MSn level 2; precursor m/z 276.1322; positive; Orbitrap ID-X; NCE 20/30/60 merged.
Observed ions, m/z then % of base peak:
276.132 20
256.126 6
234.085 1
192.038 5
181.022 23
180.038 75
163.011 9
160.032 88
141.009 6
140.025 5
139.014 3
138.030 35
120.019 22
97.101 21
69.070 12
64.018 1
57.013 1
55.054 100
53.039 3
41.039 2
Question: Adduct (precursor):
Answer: [M+H]+
Question: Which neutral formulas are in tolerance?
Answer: C14H20ClF2N (-1.1 ppm), C12H16F3N3O (+1.4 ppm), C9H17F4N3O2 (-2.8 ppm), C9H18ClN7O (-4.4 ppm); 8 CHNOPSFCl formulas within 5 ppm
Question: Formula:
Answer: C12H16F3N3O
Question: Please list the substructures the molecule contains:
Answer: amide, pyrazole, trifluoromethyl
Question: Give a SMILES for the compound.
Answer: CC(C)C1CC(NC(=O)c2[nH]ncc2C(F)(F)F)C1
